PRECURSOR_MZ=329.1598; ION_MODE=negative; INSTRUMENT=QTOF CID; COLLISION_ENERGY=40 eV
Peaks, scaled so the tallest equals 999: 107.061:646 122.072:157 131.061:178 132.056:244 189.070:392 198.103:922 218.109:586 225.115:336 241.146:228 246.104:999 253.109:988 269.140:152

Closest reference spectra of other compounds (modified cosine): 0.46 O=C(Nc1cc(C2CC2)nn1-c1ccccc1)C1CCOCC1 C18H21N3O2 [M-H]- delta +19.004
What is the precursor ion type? [M-H]-
Neutral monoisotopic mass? 330.1667
Neutral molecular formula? C15H21F3N4O
Which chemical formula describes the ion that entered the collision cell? C15H20F3N4O-
Write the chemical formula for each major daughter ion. 246.104 C13H13FN3O-; 241.146 C14H17N4-; 225.115 C13H13N4-; 198.103 C12H12N3-; 132.056 C7H6N3-; 131.061 C8H7N2-; 122.072 C6H8N3-; 107.061 C6H7N2-
Detected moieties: amide, tertiary amine, pyrrolidine, pyrazole, trifluoromethyl
In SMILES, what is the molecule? CCn1nc(NC(=O)C2CN(C)CC2C(F)(F)F)cc1C1CC1
